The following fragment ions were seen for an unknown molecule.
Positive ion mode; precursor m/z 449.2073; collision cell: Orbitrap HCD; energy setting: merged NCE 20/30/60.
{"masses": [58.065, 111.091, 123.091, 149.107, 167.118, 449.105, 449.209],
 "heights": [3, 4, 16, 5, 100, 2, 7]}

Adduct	[M+H]+
Neutral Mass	448.1998
Precursor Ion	C26H29N2O5+
Fragments	167.118 C9H15N2O+; 149.107 C9H13N2+; 123.091 C7H11N2+; 111.091 C6H11N2+
Formula	C26H28N2O5
Rdbe	14
Groups	alcohol, benzene ring, pyrazole
Smiles	Cc1cc(C)cc(Oc2coc3cc(OCC(O)Cn4nc(C)c(C)c4C)ccc3c2=O)c1
